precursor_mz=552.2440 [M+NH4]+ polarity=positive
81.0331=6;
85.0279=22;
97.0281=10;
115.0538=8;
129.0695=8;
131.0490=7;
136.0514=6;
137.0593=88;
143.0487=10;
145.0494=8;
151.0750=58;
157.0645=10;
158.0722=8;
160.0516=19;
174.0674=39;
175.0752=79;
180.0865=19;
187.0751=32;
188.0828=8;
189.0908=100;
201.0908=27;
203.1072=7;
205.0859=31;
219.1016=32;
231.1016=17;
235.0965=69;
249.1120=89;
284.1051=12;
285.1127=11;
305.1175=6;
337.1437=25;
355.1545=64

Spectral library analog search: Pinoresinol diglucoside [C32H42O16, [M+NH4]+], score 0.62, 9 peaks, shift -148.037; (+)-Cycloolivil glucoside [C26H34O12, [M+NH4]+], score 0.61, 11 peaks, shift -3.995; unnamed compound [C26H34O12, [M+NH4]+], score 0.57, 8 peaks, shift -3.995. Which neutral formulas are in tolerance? C27H34O11 (+0.1 ppm), C18H36F2N6O6S2 (-0.8 ppm), C22H39F4N2O2PS2 (-4.7 ppm); 218 CHNOPSFCl formulas within 5 ppm. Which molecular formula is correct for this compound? C27H34O11. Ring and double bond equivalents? 11. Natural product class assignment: Shikimates and Phenylpropanoids / Lignans / Furofuranoid lignans. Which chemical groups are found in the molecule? alcohol, methoxy, glycoside, benzene ring. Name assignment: Phillyrin. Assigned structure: COc1ccc(C2OCC3C(c4ccc(OC5OC(CO)C(O)C(O)C5O)c(OC)c4)OCC23)cc1OC. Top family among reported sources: Oleaceae. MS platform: Orbitrap ID-X. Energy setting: merged NCE 15/20/60.
